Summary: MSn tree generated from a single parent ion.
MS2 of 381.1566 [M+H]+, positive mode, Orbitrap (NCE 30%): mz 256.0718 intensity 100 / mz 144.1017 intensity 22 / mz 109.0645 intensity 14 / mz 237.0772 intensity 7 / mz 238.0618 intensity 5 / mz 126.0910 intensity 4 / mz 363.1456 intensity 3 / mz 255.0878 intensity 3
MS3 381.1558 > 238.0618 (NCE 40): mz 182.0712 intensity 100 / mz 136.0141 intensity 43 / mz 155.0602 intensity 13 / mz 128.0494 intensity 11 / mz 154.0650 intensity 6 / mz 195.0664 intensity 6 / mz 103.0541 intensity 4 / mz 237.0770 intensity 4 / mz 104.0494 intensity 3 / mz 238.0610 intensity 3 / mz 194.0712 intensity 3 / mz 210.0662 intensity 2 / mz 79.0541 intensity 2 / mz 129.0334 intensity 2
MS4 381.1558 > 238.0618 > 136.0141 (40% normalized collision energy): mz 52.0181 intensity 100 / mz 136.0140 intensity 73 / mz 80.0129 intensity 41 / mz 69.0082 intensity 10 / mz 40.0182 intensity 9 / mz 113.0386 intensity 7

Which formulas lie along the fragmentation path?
C20H21N4O4+ -(C7H13NO2)-> C13H8N3O2+
- Molecular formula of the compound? C20H20N4O4
- SMILES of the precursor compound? O=C(NC1CCCCC1C(=O)O)c1c[nH]n2c(=O)cc(-c3ccccc3)nc12
